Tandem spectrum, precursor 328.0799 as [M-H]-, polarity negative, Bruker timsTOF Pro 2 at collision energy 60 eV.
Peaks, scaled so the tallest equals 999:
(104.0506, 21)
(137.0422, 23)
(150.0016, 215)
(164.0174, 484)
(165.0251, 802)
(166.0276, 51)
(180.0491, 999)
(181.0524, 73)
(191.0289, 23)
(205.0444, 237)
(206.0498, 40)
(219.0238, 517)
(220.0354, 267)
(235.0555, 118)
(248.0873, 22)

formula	C13H19N3O3S2
smiles	O=c1[nH]c(CS(=O)(=O)N(C)C)nc2sc(C(C)(C)C)cc12
